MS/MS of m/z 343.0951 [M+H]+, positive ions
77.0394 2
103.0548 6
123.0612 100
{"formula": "C15H19FN2O2S2", "rdbe": "7", "smiles": "Cc1ccc(CS(=O)(=O)N(C)CCc2ncc(C)s2)c(F)c1", "instrument": "Bruker timsTOF Pro 2", "collision_energy": "40 eV", "ccs": "174.3"}
